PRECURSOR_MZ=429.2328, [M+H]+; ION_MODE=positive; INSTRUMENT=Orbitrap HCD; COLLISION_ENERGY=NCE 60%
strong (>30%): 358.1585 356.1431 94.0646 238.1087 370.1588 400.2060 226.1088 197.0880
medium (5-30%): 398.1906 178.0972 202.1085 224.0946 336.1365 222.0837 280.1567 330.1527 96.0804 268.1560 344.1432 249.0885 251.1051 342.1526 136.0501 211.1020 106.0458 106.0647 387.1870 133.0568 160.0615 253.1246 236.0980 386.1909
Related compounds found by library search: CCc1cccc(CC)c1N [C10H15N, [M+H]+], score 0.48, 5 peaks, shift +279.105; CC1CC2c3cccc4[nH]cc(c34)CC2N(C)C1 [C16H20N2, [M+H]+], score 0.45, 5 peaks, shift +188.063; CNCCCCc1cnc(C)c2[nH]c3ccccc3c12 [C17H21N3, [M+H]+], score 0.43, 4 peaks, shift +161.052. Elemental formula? C21H26F2N8. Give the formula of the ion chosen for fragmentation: C21H27F2N8+. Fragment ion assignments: 358.1585 C17H18F2N7+, 356.1431 C17H16F2N7+, 238.1087 C13H12N5+. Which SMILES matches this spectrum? CC(C)n1ncc2cnc(Nc3cc(C4CCNC4)nc(N4CCC(F)(F)C4)n3)cc21.
